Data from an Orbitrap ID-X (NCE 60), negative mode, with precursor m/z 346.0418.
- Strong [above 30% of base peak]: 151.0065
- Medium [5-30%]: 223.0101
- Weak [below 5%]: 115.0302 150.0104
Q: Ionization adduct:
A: [M-H]-
Q: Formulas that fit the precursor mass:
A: C12H4F3N9O (0.0 ppm), C16H14ClN3O2S (-1.3 ppm), C13H17NO6S2 (-1.9 ppm), C12H12F2N3O5P (+2.3 ppm); 53 CHNOPSFCl formulas within 5 ppm
Q: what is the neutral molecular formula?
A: C16H14ClN3O2S
Q: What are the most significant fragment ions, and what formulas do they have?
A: 223.0101 C10H8ClN2S-
Q: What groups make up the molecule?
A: amide; aniline nitrogen; benzene ring; furan; thiazole; aryl chloride
Q: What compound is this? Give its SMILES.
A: O=C(Cc1csc(Nc2cccc(Cl)c2)n1)NCc1ccco1
